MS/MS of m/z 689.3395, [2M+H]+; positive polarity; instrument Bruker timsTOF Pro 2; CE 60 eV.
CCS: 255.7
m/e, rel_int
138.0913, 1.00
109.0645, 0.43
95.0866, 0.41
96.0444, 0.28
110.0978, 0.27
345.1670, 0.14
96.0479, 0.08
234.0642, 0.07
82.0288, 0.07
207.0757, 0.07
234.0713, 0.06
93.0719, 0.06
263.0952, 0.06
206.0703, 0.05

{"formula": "C18H21FN4O2", "groups": "urea, benzene ring, piperidine, pyrrolidine, aryl fluoride", "smiles": "CC(NC(=O)N1CC2C(C1)C2(C)C)c1nc(-c2cccc(F)c2)no1"}
